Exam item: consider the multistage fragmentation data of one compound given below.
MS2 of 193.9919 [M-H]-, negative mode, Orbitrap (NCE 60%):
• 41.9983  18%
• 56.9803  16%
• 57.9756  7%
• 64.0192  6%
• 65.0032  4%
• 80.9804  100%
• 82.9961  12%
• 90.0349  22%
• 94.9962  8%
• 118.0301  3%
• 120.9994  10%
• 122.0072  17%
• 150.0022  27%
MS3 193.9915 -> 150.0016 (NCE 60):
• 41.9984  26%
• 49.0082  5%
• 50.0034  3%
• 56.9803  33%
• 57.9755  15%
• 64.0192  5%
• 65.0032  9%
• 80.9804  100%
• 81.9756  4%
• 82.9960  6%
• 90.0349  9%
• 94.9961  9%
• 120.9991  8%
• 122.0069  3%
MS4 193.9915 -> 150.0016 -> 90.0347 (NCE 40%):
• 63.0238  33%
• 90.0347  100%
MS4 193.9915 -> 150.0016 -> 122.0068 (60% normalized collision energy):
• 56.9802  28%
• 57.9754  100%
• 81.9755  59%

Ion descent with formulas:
C8H4NO3S- -(CO2)-> C7H4NOS- -(COS)-> C6H4N-
C8H4NO3S- -(CO2)-> C7H4NOS- -(CO)-> C6H4NS-
{"formula": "C8H5NO3S", "smiles": "O=C(O)c1cc2cc[nH]c(=O)c2s1"}
